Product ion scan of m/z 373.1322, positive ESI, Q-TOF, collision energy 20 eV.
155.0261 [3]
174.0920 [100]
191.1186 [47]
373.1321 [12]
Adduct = [M+H]+
Neutral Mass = 372.1241
Formula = C20H21ClN2O3
Fragments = 191.1186 C11H15N2O+, 174.0920 C11H12NO+
Smiles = COc1ccc(Cl)cc1CC(=O)NCc1cccc(NC(=O)C2CC2)c1
